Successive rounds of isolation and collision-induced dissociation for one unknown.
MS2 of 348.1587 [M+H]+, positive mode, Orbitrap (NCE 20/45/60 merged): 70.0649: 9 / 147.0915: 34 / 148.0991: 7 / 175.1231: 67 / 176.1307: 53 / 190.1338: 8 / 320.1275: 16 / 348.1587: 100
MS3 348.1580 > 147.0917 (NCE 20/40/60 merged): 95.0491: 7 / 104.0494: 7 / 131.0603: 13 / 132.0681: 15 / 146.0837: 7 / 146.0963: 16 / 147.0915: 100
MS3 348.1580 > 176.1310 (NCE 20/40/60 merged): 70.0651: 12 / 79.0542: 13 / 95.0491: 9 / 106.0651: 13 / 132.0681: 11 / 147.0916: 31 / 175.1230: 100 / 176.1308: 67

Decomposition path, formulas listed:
C17H23ClN5O+ -(C8H12ClN3O)-> C9H11N2+
C17H23ClN5O+ -(C6H7ClN3O)-> C11H16N2+
{"formula": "C17H22ClN5O", "smiles": "CCOc1nc(NCc2cc(C)nc(N3CCCC3)c2)ncc1Cl"}
